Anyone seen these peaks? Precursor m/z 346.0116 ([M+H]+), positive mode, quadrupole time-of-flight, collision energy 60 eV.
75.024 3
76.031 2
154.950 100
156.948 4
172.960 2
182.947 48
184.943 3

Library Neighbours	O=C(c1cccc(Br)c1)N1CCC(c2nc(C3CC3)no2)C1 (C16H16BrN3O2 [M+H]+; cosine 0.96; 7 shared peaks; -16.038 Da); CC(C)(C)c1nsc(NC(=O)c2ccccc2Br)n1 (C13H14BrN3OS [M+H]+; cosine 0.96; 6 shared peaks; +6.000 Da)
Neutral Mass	345.0034
Formula	C13H16BrNO3S
Fragments	154.950 C6H4Br+
Smiles	CS(=O)(=O)CC1(CNC(=O)c2ccc(Br)cc2)CC1
